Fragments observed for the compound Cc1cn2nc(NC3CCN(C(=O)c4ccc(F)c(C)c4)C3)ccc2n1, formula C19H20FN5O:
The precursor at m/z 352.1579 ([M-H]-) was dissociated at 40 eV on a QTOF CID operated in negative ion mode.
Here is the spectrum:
107.0613 [6%]; 109.0464 [19%] = C7H6F-
131.0504 [12%] = C9H7O-; 132.0568 [100%] = C7H6N3-
134.0415 [9%] = C8H5FN-; 147.0671 [71%] = C7H7N4-
147.0707 [10%]; 172.0746 [6%]
186.0906 [6%]; 187.0979 [96%] = C10H11N4-
199.0966 [16%]; 214.0741 [8%] = C10H8N5O-
